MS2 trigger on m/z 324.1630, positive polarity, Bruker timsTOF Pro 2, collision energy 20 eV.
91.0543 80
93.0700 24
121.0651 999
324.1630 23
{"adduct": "[M+H]+", "formula": "C17H25NO3S", "diagnostic_ions": "91.0543 = benzyl/tropylium", "name": "N-[(2-methoxyphenyl)methyl]-2-(methylsulfanyl)-N-[(oxolan-2-yl)methyl]propanamide", "smiles": "COc1ccccc1CN(CC1CCCO1)C(=O)C(C)SC"}
